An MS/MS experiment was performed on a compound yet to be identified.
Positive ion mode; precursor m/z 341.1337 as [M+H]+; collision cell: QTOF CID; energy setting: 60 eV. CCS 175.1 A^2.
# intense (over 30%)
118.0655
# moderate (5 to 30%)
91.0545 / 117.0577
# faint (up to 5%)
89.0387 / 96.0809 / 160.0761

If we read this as [M+H]+, the neutral should be 341.1337 - 1.0073 = 340.1264 Da.
Of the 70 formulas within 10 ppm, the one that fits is C16H21FN2O3S (+2.2 ppm, RDBE 7).
Subformula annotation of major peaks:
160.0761 C10H10NO+, loss of C6H12FNO2S
118.0655 C8H8N+, loss of C8H14FNO3S
117.0577 C8H7N+, loss of C8H15FNO3S
91.0545 C7H7+, loss of C9H15FN2O3S; benzyl/tropylium
Fragments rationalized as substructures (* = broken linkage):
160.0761 *c1ccc2c(c1)N(C(C)=O)CC2
118.0655 *c1ccc2c(c1)N(*)CC2
117.0577 *c1ccc2c(c1)N(*)CC2
Output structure CC(=O)N1CCc2ccc(S(=O)(=O)N3CCCC(C)(F)C3)cc21, formula C16H21FN2O3S.
